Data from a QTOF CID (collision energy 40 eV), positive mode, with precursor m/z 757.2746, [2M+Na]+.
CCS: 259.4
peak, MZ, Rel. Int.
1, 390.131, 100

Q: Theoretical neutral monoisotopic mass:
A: 367.1420
Q: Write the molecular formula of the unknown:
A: C21H21NO5
Q: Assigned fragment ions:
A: 390.131 C21H21NNaO5+
